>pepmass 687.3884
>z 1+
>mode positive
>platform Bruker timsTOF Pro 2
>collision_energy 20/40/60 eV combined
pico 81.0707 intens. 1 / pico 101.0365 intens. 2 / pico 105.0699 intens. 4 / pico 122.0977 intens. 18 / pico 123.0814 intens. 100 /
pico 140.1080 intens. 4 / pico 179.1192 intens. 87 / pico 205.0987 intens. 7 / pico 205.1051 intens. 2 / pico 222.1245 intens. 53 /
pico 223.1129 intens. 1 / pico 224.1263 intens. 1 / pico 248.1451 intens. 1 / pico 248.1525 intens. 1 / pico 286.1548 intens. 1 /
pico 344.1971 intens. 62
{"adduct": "[2M+H]+", "formula": "C19H25N3O3", "smiles": "Cc1cc(C(C)NC(=O)NCC(=O)NCCc2ccccc2)c(C)o1"}
